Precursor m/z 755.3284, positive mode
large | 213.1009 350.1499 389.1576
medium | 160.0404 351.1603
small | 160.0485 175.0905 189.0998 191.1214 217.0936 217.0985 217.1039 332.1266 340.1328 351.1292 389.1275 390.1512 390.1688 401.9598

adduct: [2M+Na]+
formula: C20H22N4O3
fragments: 350.1499 C20H20N3O3+; 213.1009 C11H14N2NaO+; 160.0404 C9H6NO2+
smiles: CC(=O)Nc1cccc2c1CCN(C(=O)Nc1ccc(C)c(C(N)=O)c1)C2
instrument: Bruker timsTOF Pro 2
collision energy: 60 eV
ccs: 258.0
